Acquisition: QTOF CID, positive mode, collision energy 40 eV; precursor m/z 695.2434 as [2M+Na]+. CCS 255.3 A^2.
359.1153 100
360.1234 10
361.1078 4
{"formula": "C15H20N4O3S"}
